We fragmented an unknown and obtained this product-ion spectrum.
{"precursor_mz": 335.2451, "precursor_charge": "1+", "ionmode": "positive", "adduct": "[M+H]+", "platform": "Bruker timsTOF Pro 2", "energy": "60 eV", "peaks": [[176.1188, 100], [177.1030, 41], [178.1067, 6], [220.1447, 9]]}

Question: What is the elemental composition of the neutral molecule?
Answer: C18H30N4O2
Question: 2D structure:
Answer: COC1CCN(CCNC(=O)c2cc(C3CCCCC3)n[nH]2)CC1
